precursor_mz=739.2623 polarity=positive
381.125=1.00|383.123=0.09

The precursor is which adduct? [2M+Na]+. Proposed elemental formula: C16H23FN2O4S. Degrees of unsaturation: 6. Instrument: Bruker timsTOF Pro 2. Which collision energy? 20 eV. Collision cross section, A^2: 264.7.
